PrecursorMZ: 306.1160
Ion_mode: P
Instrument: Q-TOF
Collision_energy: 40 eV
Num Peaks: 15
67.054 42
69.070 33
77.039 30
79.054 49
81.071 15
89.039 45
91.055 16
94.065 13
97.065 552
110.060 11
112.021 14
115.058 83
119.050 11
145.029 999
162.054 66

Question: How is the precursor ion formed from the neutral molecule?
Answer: [M+H]+
Question: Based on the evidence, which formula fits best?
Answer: C16H19NO3S
Question: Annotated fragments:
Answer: 162.054 C9H8NO2+, 145.029 C9H5O2+, 115.058 C6H11S+, 97.065 C6H9O+, 79.054 C6H7+
Question: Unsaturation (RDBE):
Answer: 8
Question: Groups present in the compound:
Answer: amide, thioether, benzene ring, furan
Question: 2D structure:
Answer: CSC1(CNC(=O)c2cc3ccccc3o2)CCOCC1
